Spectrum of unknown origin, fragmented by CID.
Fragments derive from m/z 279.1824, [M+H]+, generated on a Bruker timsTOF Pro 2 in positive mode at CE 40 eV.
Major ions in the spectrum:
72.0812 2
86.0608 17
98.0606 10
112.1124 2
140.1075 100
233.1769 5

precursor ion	C14H23N4O2+
formula	C14H22N4O2
rdbe	6
groups	amide; lactam; pyrazole
smiles	c1(C)cc(NC(=O)C(C(C)C)N2CCCC2=O)nn1C
